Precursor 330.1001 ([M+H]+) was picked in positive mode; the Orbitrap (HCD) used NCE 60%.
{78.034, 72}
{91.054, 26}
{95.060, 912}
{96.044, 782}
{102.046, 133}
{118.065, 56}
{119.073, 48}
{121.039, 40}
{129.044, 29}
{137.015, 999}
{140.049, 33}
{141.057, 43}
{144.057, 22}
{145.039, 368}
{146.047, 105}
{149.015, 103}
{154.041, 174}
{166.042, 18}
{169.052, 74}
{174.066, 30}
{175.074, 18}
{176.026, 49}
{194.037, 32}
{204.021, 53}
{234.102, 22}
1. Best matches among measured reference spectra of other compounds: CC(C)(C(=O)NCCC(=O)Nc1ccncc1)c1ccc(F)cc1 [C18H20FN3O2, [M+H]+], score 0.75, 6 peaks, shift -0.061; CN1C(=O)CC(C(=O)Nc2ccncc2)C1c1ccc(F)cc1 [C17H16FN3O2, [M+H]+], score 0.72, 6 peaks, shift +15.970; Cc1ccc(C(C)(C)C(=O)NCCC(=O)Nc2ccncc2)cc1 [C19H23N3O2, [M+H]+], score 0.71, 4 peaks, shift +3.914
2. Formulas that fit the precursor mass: C17H16ClN3O2 (-0.9 ppm), C12H17Cl2N7 (+1.7 ppm), C10H16ClN9S (-2.9 ppm), C12H16ClF4N3O (+3.1 ppm); 27 CHNOPSFCl formulas within 5 ppm
3. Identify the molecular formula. C17H16ClN3O2
4. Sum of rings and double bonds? 11
5. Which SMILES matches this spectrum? c1ccc(C(CNc2cc(=O)n3ccccc3n2)OC)c(Cl)c1
